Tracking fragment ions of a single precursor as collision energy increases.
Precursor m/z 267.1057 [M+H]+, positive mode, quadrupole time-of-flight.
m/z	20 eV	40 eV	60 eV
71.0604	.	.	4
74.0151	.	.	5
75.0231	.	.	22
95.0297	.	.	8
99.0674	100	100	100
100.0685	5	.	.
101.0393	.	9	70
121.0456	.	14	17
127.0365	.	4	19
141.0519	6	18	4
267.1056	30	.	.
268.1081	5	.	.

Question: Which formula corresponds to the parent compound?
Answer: C12H12F2N4O
Question: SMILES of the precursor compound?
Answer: C(CC(=O)Nc1nncn1C)c1cc(F)ccc1F
